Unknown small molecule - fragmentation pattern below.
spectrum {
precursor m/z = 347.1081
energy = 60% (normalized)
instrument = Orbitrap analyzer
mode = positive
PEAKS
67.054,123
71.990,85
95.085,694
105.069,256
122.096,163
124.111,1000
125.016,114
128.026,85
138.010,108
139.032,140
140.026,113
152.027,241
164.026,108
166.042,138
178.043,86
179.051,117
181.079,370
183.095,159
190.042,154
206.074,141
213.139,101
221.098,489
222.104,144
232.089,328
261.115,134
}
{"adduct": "[M+H]+", "neutral_mass": "346.1019", "precursor_ion": "C17H20ClN4S+", "fragments": "232.089 C14H15ClN+, 221.098 C11H15N3S+, 183.095 C9H15N2S+, 181.079 C9H13N2S+, 124.111 C8H14N+, 122.096 C8H12N+, 105.069 C8H9+, 95.085 C7H11+", "formula": "C17H19ClN4S", "rdbe": "10", "groups": "aniline nitrogen; nitrile; benzene ring; aryl chloride", "smiles": "CC1CCC2(CC1)C(Nc1cccc(Cl)c1)=NC(=S)N2CC#N"}
